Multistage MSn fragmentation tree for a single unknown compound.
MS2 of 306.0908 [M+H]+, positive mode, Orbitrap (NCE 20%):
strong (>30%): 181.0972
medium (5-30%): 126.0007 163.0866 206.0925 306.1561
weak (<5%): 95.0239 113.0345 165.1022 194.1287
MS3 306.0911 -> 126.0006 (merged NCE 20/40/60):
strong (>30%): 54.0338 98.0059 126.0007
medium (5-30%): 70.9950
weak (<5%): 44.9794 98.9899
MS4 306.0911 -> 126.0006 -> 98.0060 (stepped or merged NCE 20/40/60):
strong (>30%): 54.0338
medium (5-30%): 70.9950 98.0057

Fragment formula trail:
C14H16N3O3S+ -(C9H12N2O2)-> C5H4NOS+ -(CO)-> C4H4NS+
Formula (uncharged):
C14H15N3O3S
Connectivity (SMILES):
C1CCCC1n1ccc(C(=O)Nc2cc(C(=O)O)cs2)n1
